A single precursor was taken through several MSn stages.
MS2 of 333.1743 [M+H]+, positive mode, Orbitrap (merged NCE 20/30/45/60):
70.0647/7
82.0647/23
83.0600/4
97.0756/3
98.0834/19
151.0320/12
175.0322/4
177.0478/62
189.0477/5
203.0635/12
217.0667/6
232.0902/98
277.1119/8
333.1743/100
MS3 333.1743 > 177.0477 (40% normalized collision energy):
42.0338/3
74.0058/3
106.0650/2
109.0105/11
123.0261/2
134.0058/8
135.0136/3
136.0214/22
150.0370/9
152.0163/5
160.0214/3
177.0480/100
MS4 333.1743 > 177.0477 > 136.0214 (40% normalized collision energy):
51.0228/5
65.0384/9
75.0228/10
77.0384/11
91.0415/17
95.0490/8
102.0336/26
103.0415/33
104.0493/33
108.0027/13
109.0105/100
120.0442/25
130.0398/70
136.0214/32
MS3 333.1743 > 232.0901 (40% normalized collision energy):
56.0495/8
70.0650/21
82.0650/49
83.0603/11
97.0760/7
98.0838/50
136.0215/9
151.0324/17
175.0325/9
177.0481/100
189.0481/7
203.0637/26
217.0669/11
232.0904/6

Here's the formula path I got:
C17H25N4OS+ -(C8H16N2O)-> C9H9N2S+ -(C2H3N)-> C7H6NS+
C17H25N4OS+ -(C5H11NO)-> C12H14N3S+
FORMULA	C17H24N4OS
SMILES	CC(C)(C)NC(=O)CN1CCN(c2nsc3ccccc23)CC1
